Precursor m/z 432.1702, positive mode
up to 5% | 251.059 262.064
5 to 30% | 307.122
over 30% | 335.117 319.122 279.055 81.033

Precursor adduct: [M+H]+
Candidate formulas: C14H24F3N5O7 (+0.3 ppm), C20H25N5O4S (+0.5 ppm), C12H26F5N5O4S (+0.8 ppm), C15H29NO13 (-2.2 ppm); 84 CHNOPSFCl formulas within 5 ppm
Anyone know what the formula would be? C20H25N5O4S
double_bond_equivalents: 11
Annotated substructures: amide; thioether; furan; pyrimidine
Elucidated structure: Cn1c(=O)c2c(SCC(=O)NCc3ccco3)nc(CC(C)(C)C)nc2n(C)c1=O
Which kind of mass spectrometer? Orbitrap ID-X
Collision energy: 30% (normalized)
